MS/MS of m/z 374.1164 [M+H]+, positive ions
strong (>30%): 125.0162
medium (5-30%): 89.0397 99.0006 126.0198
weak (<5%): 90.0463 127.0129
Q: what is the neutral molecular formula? C20H20ClNO4
Diagnostic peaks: 125.0162 = chlorobenzyl
Enter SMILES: O=C(O)C1CCN(C(=O)c2ccccc2OCc2ccccc2Cl)CC1
Instrument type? Bruker timsTOF Pro 2
Collision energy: 60 eV
CCS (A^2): 183.2
